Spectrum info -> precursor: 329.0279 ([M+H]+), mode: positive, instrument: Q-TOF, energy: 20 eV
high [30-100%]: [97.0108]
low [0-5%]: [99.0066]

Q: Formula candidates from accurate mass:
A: C14H14Cl2N2OS (+0.7 ppm), C10H13ClO10 (+2.7 ppm), C15H15Cl2O2P (+6.0 ppm), C14H11Cl2FN2O2 (+7.5 ppm), C7H12F4N2O4S2 (+9.6 ppm); 108 CHNOPSFCl formulas within 10 ppm
Q: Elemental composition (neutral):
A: C14H14Cl2N2OS
Q: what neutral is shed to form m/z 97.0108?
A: C9H10Cl2N2O
Q: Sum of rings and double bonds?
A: 8
Q: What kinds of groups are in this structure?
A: amide; tertiary amine; benzene ring; thiophene; aryl chloride
Q: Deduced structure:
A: c1(NC(=O)CN(C)Cc2cccs2)cc(Cl)cc(Cl)c1
